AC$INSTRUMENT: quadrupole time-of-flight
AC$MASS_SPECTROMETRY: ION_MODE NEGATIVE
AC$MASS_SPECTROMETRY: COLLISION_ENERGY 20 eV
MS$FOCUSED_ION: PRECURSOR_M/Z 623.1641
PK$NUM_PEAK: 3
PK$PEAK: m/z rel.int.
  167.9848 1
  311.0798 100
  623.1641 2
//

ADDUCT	[2M-H]-
NEUTRAL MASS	312.0868
FORMULA	C10H15F3N4O2S
PRECURSOR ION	C20H29F6N8O4S2-
SMILES	CC(C)(O)C(C)(C)NC(=O)Nc1nnc(C(F)(F)F)s1
